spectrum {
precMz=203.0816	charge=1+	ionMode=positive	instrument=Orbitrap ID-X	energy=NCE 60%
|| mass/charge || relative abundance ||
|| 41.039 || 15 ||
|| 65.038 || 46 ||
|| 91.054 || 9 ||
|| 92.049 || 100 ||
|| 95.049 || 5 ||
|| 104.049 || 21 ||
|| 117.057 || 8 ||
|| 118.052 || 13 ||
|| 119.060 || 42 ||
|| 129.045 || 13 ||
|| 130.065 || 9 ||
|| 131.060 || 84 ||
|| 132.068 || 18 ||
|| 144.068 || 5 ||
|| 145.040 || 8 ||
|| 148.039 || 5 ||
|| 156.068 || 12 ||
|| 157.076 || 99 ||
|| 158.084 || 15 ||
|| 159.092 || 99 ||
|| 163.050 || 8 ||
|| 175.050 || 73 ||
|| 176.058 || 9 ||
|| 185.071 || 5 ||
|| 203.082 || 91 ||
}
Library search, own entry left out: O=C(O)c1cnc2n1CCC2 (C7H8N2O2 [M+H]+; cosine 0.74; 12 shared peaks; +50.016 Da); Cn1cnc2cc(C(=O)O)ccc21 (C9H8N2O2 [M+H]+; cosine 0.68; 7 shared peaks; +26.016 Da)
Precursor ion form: [M+H]+
How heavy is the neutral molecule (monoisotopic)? 202.0742
Suggest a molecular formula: C11H10N2O2
Contained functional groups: carboxylic acid; benzene ring; imidazole
Proposed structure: O=C(O)c1ccc2nc3n(c2c1)CCC3
